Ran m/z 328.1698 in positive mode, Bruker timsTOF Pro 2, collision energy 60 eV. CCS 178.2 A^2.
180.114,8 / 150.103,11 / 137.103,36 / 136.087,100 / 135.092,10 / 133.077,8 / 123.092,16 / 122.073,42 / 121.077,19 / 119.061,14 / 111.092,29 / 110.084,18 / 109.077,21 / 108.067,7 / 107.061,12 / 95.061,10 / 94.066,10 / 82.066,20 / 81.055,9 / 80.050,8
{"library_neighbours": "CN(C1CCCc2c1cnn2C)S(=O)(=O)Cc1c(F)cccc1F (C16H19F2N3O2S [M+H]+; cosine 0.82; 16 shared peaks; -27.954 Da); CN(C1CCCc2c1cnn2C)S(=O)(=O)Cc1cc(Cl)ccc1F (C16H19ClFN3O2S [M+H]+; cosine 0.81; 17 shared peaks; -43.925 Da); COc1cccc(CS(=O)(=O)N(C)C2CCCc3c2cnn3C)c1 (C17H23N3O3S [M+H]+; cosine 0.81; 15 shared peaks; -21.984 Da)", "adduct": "[M+H]+", "neutral_mass": "327.1617", "formula": "C15H25N3O3S", "fragments": "136.087 C7H10N3+, 121.077 C7H9N2+, 111.092 C6H11N2+, 110.084 C6H10N2+, 109.077 C6H9N2+", "groups": "sulfonamide, morpholine, pyrazole", "smiles": "Cc1nn(C)c(C)c1C1COCCN1S(=O)(=O)CCC1CC1"}
